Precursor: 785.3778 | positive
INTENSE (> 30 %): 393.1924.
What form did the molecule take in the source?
[2M+H]+
What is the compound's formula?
C22H24N4O3
Precursor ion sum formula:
C44H49N8O6+
Annotated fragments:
393.1924 C22H25N4O3+
Which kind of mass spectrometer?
Bruker timsTOF Pro 2
Collision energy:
20 eV
Collision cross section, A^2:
271.2
